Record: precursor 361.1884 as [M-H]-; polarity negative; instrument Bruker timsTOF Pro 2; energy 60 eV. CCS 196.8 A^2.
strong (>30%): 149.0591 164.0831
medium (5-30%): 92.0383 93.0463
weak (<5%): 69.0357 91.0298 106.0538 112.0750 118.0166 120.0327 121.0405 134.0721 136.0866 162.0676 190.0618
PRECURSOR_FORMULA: C18H25N4O4-
State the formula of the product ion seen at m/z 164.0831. C8H10N3O-
Best-fit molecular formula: C18H26N4O4
Output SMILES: CC1CN(C(=O)Nc2ccnc(C(=O)N(C)C)c2)CC2(CCOCC2)O1
